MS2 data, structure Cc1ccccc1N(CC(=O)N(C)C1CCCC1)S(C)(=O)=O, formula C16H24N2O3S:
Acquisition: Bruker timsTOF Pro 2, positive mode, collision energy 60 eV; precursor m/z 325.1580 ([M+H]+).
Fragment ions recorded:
91.055 (31, C7H7+), 93.070 (4, C7H9+), 118.066 (5, C8H8N+), 120.082 (100, C8H10N+)
